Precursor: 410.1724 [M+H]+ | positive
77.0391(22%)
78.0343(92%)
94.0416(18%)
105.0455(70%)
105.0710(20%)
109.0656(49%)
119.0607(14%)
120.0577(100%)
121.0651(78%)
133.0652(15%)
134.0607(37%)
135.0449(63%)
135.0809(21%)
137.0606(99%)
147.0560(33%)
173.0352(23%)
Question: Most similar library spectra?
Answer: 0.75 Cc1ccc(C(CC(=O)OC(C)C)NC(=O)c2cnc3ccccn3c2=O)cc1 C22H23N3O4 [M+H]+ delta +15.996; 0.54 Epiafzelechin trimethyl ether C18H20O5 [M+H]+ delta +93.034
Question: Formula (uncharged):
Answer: C22H23N3O5
Question: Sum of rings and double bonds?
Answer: 13
Question: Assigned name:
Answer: propan-2-yl 3-(4-methoxyphenyl)-3-({4-oxo-4H-pyrido[1,2-a]pyrimidin-3-yl}formamido)propanoate
Question: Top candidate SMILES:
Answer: COc1ccc(C(CC(=O)OC(C)C)NC(=O)c2cnc3ccccn3c2=O)cc1
Question: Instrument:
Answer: Bruker timsTOF Pro 2
Question: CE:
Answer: 60 eV
Question: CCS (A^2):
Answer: 211.7
